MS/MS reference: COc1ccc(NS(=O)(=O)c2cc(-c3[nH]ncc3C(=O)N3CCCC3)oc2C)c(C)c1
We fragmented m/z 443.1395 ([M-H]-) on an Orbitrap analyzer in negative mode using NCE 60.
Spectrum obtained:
above 30% of base peak: 244.1091 [C13H14N3O2-], 121.0529
5-30%: 164.0826 [C8H10N3O-], 172.0276, 136.0764 [C8H10NO-], 243.1013, 145.0404 [C8H5N2O-], 202.0987 [C11H12N3O-], 242.0931 [C13H12N3O2-]
below 5%: 308.0710 [C13H14N3O4S-], 174.0432, 173.0357 [C9H5N2O2-]
